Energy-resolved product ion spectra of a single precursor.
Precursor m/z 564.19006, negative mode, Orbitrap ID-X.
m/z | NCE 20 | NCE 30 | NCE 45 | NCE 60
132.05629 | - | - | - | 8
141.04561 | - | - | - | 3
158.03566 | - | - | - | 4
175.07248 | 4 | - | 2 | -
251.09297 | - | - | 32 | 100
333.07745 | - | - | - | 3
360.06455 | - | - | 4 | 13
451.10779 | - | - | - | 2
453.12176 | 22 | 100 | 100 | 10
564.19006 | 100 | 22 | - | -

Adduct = [M-H]-
Fragments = 453.12176 C25H18ClN6O-
Formula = C31H28ClN7O2
Name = THZ1
Smiles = CN(C)CC=CC(=O)Nc1ccc(C(=O)Nc2cccc(Nc3ncc(Cl)c(-c4c[nH]c5ccccc45)n3)c2)cc1
